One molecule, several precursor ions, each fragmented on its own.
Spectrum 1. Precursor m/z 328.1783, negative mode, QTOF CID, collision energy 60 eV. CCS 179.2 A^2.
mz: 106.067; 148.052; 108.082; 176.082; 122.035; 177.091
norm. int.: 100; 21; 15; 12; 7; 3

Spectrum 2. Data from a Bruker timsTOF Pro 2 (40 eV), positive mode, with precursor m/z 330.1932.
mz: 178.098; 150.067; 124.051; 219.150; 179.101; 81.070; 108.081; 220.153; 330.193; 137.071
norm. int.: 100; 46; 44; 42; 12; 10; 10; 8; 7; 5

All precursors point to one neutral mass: 329.1856 from 328.1783 as [M-H]-, 329.1859 from 330.1932 as [M+H]+.
Q: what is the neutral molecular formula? C17H23N5O2
Main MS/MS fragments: from the [M+H]+ precursor, 219.150 C13H19N2O+, 178.098 C9H12N3O+, 150.067 C7H8N3O+, 124.051 C5H6N3O+, 81.070 C6H9+
Molecular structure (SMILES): N#CC1(C(=O)NC2CCCN(c3ncc[nH]c3=O)C2)CCCCC1
